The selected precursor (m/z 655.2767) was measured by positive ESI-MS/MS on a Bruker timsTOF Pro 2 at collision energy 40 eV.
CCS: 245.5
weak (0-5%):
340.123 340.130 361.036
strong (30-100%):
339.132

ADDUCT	[2M+Na]+
FORMULA	C17H20N2O4
